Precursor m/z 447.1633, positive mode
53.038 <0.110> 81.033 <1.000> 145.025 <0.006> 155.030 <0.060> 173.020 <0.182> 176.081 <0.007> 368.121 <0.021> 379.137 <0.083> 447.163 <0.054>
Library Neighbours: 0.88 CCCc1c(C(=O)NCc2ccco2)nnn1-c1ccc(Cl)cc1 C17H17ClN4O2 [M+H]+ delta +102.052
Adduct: [M+H]+
Formula: C22H21F3N4O3
Fragments: 379.137 C18H18F3N4O2+; 173.020 C8H4F3O+; 155.030 C8H5F2O+; 81.033 C5H5O+; 53.038 C4H5+
Smiles: O=C(NCc1ccco1)c1cc(C2CCN(C(=O)c3cccc(C(F)(F)F)c3)CC2)[nH]n1
Instrument: Orbitrap ID-X
Collision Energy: NCE 15/20/60 merged
